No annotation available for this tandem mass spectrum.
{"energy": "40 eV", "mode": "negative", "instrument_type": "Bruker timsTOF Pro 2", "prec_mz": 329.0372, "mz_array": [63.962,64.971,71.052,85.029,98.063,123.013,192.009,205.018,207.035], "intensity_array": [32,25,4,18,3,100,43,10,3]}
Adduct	[M-H]-
Precursor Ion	C13H14ClN2O4S-
Fragments	205.018 C10H6ClN2O-, 123.013 C3H7O3S-, 64.971 HO2S-, 63.962 O2S-
Formula	C13H15ClN2O4S
Rdbe	7
Groups	sulfone; alcohol; benzene ring; aryl chloride
Smiles	O=S(=O)(CCCO)C(C)c1nc(-c2ccc(Cl)cc2)no1
